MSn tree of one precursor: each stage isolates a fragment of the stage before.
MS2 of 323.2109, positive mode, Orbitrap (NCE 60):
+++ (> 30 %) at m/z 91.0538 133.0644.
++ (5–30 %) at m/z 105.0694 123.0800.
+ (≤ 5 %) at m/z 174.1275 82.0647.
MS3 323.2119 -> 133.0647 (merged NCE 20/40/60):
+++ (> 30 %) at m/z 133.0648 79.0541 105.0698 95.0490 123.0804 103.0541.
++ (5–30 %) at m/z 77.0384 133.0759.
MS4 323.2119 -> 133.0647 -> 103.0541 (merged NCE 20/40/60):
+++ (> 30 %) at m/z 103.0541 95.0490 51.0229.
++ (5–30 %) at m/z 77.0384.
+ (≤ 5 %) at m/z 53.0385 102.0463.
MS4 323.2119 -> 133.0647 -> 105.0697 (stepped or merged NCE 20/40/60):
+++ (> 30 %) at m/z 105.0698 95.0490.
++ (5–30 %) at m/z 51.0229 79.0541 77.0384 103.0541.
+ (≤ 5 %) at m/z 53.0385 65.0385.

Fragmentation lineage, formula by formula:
C21H27N2O+ -(C12H18N2)-> C9H9O+ -(CH2O)-> C8H7+
C21H27N2O+ -(C12H18N2)-> C9H9O+ -(CO)-> C8H9+
Q: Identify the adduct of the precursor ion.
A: [M+H]+
Q: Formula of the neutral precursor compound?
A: C21H26N2O
Q: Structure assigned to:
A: N-(1-benzyl-4-piperidinyl)-3,5-dimethylbenzamide
Q: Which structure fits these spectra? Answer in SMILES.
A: C1CC(NC(=O)c2cc(C)cc(C)c2)CCN1Cc1ccccc1
